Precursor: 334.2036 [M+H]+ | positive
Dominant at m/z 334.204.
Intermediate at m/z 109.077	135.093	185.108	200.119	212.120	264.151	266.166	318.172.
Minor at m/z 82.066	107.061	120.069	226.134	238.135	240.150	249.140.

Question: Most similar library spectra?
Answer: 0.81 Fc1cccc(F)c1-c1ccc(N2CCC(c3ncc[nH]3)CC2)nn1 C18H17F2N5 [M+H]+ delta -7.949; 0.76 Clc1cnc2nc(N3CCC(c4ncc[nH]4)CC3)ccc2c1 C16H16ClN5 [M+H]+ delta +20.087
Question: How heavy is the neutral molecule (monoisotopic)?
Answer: 333.1953
Question: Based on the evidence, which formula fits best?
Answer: C20H23N5
Question: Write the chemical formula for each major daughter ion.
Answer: 318.172 C19H20N5+, 266.166 C17H20N3+, 264.151 C17H18N3+, 212.120 C13H14N3+, 200.119 C12H14N3+, 185.108 C12H13N2+, 135.093 C8H11N2+, 109.077 C6H9N2+
Question: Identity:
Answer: 4-ethyl-6-[4-(1H-imidazol-2-yl)piperidin-1-yl]-3-phenylpyridazine
Question: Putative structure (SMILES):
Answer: CCc1cc(N2CCC(c3ncc[nH]3)CC2)nnc1-c1ccccc1
Question: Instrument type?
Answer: Bruker timsTOF Pro 2
Question: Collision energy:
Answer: 40 eV
Question: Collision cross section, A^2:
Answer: 184.6
